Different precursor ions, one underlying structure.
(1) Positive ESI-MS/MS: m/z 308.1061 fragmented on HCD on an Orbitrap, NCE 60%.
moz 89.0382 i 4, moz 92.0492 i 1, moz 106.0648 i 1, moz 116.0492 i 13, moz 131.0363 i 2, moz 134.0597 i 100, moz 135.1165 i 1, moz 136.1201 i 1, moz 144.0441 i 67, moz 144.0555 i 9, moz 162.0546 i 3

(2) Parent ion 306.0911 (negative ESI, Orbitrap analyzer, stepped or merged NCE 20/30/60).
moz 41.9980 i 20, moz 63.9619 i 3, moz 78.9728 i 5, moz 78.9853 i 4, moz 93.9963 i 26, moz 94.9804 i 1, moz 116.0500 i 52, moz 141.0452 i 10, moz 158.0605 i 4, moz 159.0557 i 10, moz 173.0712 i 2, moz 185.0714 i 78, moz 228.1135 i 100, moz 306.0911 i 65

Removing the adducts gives 307.0988 from 308.1061 as [M+H]+; 307.0984 from 306.0911 as [M-H]-.
Formula	C14H17N3O3S
Fragments	from the [M-H]- precursor, 228.1135 C13H14N3O-, 185.0714 C11H9N2O-, 116.0500 C8H6N-, 93.9963 CH4NO2S-, 41.9980 CNO-
Smiles	c1ccc2cc[nH]c2c1C(=O)N1CCN(S(C)(=O)=O)CC1
